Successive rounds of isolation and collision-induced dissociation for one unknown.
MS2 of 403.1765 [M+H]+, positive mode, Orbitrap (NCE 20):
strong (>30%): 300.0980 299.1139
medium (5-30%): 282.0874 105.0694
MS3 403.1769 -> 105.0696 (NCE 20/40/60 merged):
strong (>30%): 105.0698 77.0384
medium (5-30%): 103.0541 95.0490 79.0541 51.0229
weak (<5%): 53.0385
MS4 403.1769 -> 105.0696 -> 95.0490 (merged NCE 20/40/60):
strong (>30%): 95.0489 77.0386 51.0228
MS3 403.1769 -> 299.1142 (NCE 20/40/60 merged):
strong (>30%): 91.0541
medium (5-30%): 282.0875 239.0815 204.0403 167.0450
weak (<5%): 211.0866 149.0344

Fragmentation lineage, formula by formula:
C23H23N4O3+ -(C15H14N4O3)-> C8H9+
C23H23N4O3+ -(C8H8)-> C15H15N4O3+
Chemical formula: C23H22N4O3. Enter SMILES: CC(NC(=O)c1cn(C)c2c(=O)n(Cc3ccccc3)c(=O)[nH]c12)c1ccccc1.
